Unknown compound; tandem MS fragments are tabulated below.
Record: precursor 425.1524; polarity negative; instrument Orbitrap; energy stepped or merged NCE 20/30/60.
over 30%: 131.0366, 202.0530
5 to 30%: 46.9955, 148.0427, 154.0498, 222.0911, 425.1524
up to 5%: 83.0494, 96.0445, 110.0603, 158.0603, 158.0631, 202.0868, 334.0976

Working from [M-H]-: M = 425.1524 + 1.0073 = 426.1597 Da.
Note: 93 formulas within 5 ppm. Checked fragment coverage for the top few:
C16H23FN8O3S -0.3 ppm, 99%
C17H27N6O3PS -1.5 ppm, 98%
C21H25F3N2O2S +1.9 ppm, 100%
C23H26N2O4S -3.9 ppm, 100%
Tied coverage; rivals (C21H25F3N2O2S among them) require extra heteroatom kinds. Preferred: C23H26N2O4S, -3.9 ppm, RDBE 12.
Interpretation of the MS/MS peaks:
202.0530 C8H12NO3S-, loss of C15H13NO
154.0498 C7H8NO3-, loss of C16H17NOS
148.0427 C5H10NO2S-, loss of C18H15NO2
131.0366 C8H5NO-, loss of C15H20NO3S
46.9955 CH3S-, loss of C22H22N2O4
Pretty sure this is O=C(O)C(CCSC)NC(=O)CCn1ccc2ccc(OCc3ccccc3)cc21 - formula checks out as C23H26N2O4S.
